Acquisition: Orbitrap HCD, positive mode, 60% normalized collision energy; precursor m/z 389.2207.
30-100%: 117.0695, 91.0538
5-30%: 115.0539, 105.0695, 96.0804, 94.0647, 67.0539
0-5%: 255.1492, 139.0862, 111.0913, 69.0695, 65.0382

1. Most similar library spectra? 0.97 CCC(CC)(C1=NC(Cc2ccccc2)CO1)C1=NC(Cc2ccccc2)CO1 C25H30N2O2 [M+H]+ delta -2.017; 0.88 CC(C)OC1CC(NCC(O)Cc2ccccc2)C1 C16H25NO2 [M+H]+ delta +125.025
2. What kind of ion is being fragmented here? [M+H]+
3. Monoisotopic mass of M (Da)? 388.2151
4. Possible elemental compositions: C16H35F2N2O2PS (+2.4 ppm), C17H29FN4O5 (+3.2 ppm), C25H28N2O2 (-4.3 ppm), C16H30FN6O2P (-4.5 ppm); 31 CHNOPSFCl formulas within 5 ppm
5. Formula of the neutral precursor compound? C25H28N2O2
6. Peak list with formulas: 117.0695 C9H9+; 115.0539 C9H7+; 105.0695 C8H9+; 91.0538 C7H7+; 67.0539 C5H7+
7. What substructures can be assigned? benzene ring
8. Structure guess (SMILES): c1ccc(CC2COC(C3(C4=NC(Cc5ccccc5)CO4)CCCC3)=N2)cc1
